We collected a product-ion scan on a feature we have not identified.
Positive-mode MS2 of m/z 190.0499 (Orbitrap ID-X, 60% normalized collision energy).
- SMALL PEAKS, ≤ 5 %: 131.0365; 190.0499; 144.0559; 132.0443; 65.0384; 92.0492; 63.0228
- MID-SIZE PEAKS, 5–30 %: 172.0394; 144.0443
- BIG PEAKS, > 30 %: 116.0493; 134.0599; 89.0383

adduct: [M+H]+
formula: C10H7NO3
smiles: O=C(O)c1ccc2cccnc2c1O
